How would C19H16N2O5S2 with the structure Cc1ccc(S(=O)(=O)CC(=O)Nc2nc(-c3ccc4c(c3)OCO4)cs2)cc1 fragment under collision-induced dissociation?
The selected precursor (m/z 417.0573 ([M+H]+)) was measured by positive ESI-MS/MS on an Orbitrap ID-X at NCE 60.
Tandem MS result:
#MZ,height,annotation
247.0170,0.11,C11H7N2O3S+
221.0376,1.00,C10H9N2O2S+
220.0299,0.87,
217.0065,0.04,C10H5N2O2S+
191.0270,0.44,C9H7N2OS+
189.0114,0.04,C9H5N2OS+
163.0322,0.49,C8H7N2S+
155.0158,0.10,C7H7O2S+
149.0054,0.14,C8H5OS+
119.0601,0.28,
109.0645,0.16,
91.0540,0.20,C7H7+
